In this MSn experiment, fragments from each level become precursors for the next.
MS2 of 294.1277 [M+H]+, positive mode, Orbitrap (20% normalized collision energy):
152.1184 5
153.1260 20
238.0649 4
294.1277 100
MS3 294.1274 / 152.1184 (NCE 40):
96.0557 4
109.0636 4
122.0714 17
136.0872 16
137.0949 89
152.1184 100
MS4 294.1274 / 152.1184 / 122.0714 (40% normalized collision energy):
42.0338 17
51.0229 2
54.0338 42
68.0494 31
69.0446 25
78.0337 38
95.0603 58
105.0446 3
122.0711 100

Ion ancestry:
C14H20N3O2S+, minus C6H6O2S gives C8H14N3+, minus C2H6 gives C6H8N3+
Formula	C14H19N3O2S
Smiles	Cn1nc(C(C)(C)C)cc1NS(=O)(=O)c1ccccc1
Name	N-(3-tert-butyl-1-methyl-1H-pyrazol-5-yl)benzenesulfonamide
